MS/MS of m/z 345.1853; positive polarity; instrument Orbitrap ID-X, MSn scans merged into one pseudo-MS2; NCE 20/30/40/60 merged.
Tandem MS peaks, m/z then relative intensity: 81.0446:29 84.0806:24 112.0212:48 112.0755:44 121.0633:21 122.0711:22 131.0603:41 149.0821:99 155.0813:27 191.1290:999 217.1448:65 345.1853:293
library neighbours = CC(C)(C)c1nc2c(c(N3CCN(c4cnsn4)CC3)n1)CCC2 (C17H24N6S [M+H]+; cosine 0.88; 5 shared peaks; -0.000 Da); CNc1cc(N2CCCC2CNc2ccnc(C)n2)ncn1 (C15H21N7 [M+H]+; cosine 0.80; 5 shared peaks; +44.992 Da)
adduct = [M+H]+
neutral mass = 344.1783
formula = C17H24N6S
smiles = Cc1nc(CN2CCN(c3nccc(N4CCCC4)n3)CC2)cs1
name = 2-{4-[(2-methyl-1,3-thiazol-4-yl)methyl]piperazin-1-yl}-4-(pyrrolidin-1-yl)pyrimidine
